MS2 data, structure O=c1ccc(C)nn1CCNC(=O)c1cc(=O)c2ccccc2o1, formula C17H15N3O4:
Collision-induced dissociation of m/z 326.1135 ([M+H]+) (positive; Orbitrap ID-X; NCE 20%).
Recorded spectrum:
216.065 : 100
326.113 : 41
137.071 : 18
111.055 : 13
